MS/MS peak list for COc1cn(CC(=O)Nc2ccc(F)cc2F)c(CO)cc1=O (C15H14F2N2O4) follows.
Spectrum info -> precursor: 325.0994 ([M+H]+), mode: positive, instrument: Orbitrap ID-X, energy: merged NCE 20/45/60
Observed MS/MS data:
m/z (Th),abundance,annotation
127.0352,75,
138.0548,551,C7H8NO2+
142.0462,367,C7H6F2N+
154.0496,43,C7H8NO3+
156.0652,179,C7H10NO3+
168.0654,54,C8H10NO3+
196.0603,116,C9H10NO4+
325.0991,1000,C15H15F2N2O4+
